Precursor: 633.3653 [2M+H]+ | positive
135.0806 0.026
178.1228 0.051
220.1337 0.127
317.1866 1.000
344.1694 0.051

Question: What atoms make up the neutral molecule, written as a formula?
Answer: C18H24N2O3
Question: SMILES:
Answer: C1CCCN(C(=O)CC2CCCC(=O)N2)c2cc(OC)ccc21
Question: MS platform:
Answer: Bruker timsTOF Pro 2
Question: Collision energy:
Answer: 40 eV
Question: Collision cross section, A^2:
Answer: 236.0
